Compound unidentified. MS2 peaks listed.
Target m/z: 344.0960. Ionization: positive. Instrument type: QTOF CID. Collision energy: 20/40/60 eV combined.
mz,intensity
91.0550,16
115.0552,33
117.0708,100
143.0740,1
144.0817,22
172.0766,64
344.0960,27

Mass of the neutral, [M+H]+ basis: 344.0960 - 1.0073 = 343.0887 Da
Formula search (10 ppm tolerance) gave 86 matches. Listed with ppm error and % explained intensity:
C19H13N5S -1.3 ppm, 100%
C18H17NO4S +2.6 ppm, 100%
C21H14ClN3 +3.2 ppm, 100%
C14H17NO9 -4.7 ppm, 100%
NOTE: C18H17NO4S and C19H13N5S tie on coverage -> reporting C18H17NO4S (+2.6 ppm, RDBE 11)
Sub-formulas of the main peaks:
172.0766 C11H10NO+, loss of C7H8O3S
144.0817 C10H10N+, loss of C8H8O4S
91.0550 C7H7+, loss of C11H11NO4S
This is 4-[(3-methoxybenzenesulfonyl)methyl]-2-(4-methylphenyl)-1,3-oxazole (C18H17NO4S): S(=O)(=O)(Cc1coc(-c2ccc(C)cc2)n1)c1cccc(OC)c1
